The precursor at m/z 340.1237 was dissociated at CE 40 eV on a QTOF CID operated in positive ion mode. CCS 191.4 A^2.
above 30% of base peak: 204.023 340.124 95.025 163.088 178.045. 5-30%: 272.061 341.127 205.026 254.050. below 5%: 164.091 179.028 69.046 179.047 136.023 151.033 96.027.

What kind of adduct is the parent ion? [M+H]+
Q: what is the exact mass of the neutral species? 339.1154
What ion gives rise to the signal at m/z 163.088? C9H11N2O+
Composition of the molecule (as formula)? C17H17N5OS
Candidate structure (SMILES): O=C(Nc1nc(-c2cccnc2)cs1)c1ccn(C2CCCC2)n1
